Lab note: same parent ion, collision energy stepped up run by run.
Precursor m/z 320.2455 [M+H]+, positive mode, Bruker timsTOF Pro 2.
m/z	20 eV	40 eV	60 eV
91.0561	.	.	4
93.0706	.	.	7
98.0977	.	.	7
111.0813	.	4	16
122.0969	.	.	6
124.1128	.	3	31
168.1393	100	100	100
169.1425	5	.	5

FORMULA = C17H29N5O
SMILES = C12CCCOC1CCN(C(C)c1nnnn1C1CCCCC1)C2
